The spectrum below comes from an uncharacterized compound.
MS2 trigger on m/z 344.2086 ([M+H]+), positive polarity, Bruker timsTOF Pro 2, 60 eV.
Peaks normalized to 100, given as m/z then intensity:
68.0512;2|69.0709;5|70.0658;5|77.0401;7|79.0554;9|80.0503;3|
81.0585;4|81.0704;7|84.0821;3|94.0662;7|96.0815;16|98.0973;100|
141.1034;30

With [M+H]+ as the ion type, we get M = 344.2086 - 1.0073 = 343.2013.
Only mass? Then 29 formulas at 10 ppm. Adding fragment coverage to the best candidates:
C18H25N5O2 +1.5 ppm, 100%
C15H26FN5O3 -1.9 ppm, 100%
C16H30N3O3P -3.4 ppm, 100%
Parsimony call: C18H25N5O2 (+1.5 ppm, RDBE 9) beats C15H26FN5O3, which covers the fragments equally but needs more heteroatom kinds.
Sub-formulas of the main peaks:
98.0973 C6H12N+, loss of C12H14N4O2
96.0815 C6H10N+, loss of C12H16N4O2
81.0704 C6H9+, loss of C12H17N5O2
79.0554 C6H7+, loss of C12H19N5O2
77.0401 C6H5+, loss of C12H21N5O2; phenyl
Substructure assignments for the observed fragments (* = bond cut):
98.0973 *CC1CCN(*)CC1
96.0815 *CC1CCN(*)CC1
79.0554 *c1ccccc1
77.0401 *c1ccccc1
Assigned: 1-{[1-(2,2-dimethylpropanoyl)piperidin-4-yl]methyl}-4-phenyl-4,5-dihydro-1H-1,2,3,4-tetrazol-5-one / C18H25N5O2 / CC(C)(C)C(=O)N1CCC(Cn2nnn(-c3ccccc3)c2=O)CC1
